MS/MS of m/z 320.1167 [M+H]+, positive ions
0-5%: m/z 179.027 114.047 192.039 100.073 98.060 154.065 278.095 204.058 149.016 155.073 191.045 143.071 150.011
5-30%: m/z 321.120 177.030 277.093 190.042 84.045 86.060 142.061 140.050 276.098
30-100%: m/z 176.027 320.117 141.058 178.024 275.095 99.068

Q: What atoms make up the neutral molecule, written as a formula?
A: C16H18ClN3O2
Q: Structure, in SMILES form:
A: CC1OCCN(Cc2cc(Cl)cc3cccnc23)C1C(N)=O
Q: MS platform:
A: Bruker timsTOF Pro 2
Q: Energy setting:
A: stepped 20/40/60 eV
Q: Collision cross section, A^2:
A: 167.8
